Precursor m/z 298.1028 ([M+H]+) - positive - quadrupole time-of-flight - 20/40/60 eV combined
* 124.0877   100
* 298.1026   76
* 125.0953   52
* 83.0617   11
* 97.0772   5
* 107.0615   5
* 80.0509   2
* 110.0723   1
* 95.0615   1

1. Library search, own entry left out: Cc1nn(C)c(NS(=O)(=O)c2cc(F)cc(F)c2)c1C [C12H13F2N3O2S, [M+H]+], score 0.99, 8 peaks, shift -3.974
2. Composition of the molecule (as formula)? C13H16FN3O2S
3. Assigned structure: Cc1ccc(F)cc1S(=O)(=O)Nc1c(C)c(C)nn1C
